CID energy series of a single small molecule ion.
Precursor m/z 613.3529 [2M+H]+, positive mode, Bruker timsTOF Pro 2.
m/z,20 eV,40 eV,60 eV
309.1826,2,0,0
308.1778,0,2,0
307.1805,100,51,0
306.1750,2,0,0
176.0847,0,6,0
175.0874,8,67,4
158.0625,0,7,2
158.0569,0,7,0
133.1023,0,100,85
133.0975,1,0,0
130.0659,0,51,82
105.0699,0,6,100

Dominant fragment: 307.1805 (C20H23N2O+) at low energy, 105.0699 (C8H9+) at high energy.
FRAGMENTS: 307.1805 C20H23N2O+, 175.0874 C10H11N2O+, 133.1023 C10H13+, 130.0659 C9H8N+, 105.0699 C8H9+
FORMULA: C20H22N2O
SMILES: CCC(NC(=O)Cc1c[nH]c2ccccc12)c1ccc(C)cc1
NAME: 2-(1H-indol-3-yl)-N-[1-(4-methylphenyl)propyl]acetamide
